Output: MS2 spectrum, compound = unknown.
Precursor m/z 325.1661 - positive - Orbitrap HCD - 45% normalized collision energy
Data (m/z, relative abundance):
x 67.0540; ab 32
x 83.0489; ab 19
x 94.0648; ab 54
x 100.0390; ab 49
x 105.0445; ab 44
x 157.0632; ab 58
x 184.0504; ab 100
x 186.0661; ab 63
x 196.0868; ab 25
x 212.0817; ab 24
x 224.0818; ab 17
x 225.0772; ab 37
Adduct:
[M+H]+
What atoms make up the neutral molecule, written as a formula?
C18H20N4O2
Give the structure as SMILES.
O=C(c1cnc(-c2ccccn2)nc1)N(CC1CCOC1)C1CC1
